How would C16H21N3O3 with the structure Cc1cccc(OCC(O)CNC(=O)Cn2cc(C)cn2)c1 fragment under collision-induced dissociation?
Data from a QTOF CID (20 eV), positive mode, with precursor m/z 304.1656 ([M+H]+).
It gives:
95.0605   0.138 (C5H7N2+), 105.0704   0.024 (C8H9+), 119.0861   0.102 (C9H11+), 121.0659   0.026 (C8H9O+), 123.0557   0.022 (C6H7N2O+), 129.0703   0.022 (C10H9+), 140.0822   0.088 (C6H10N3O+), 141.0664   0.086, 147.0810   0.899 (C10H11O+), 152.0825   0.113 (C7H10N3O+), 164.1077   0.022 (C10H14NO+), 178.0987   0.078 (C9H12N3O+), 196.1093   0.298 (C9H14N3O2+), 286.1561   1.000 (C16H20N3O2+), 304.1665   0.168 (C16H22N3O3+)
Collision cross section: 171.1
